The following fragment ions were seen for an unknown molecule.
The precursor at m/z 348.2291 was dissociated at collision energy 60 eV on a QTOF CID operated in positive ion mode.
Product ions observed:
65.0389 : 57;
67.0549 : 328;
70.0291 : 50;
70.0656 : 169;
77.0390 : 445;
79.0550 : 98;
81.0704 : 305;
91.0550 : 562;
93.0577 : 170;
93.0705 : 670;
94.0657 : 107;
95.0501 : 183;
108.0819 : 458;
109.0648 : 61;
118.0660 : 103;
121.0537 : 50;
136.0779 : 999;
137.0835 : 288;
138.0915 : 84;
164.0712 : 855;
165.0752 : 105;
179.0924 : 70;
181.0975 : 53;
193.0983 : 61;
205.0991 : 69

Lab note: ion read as [M+H]+, so M = 348.2291 - 1.0073 = 347.2218 Da.
10 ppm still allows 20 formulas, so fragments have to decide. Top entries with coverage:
C12H29N9OS +0.7 ppm, 97%
C19H29N3O3 +2.7 ppm, 97%
C13H30N7O2P +5.7 ppm, 94%
C17H28F3N3O +9.7 ppm, 96%
Rather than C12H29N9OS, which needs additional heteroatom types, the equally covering C19H29N3O3 is selected (+2.7 ppm, RDBE 7).
Sub-formulas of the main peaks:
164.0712 C9H10NO2+, loss of C10H20N2O
136.0779 C8H10NO+, loss of C11H20N2O2
108.0819 C7H10N+, loss of C12H20N2O3
95.0501 C6H7O+, loss of C13H23N3O2
93.0705 C7H9+, loss of C12H21N3O3
91.0550 C7H7+, loss of C12H23N3O3
81.0704 C6H9+, loss of C13H21N3O3
77.0390 C6H5+, loss of C13H25N3O3
67.0549 C5H7+, loss of C14H23N3O3
Parts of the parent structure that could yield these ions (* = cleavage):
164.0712 *C(=O)c1cc(O)nc(C(C)C)c1
136.0779 *c1cc(O)nc(C(C)C)c1
The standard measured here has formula C19H29N3O3 and structure CC(C)c1cc(C(=O)N2CCCC(CC(C)(C)C(N)=O)C2)cc(O)n1.
